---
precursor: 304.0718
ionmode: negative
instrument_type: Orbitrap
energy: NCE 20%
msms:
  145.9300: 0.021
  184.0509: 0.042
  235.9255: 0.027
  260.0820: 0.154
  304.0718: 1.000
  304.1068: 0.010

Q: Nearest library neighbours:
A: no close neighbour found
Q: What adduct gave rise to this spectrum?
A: [M-H]-
Q: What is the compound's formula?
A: C17H11N3O3
Q: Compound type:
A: Benzoic acids and derivatives
Q: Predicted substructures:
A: carboxylic acid; aniline nitrogen; benzene ring; furan; pyrimidine
Q: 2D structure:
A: O=C(O)c1cccc(Nc2ncnc3c2oc2ccccc23)c1
